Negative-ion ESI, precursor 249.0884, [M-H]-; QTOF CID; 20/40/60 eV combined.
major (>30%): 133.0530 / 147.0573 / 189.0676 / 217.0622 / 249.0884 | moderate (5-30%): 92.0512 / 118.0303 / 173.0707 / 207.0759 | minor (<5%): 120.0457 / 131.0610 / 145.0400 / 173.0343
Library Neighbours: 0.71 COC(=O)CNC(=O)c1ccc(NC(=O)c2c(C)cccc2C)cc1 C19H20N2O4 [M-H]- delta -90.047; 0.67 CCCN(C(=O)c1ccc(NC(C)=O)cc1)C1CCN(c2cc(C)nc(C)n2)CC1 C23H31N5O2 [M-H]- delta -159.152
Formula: C12H14N2O4
Smiles: COC(=O)CNC(=O)c1ccc(NC(C)=O)cc1
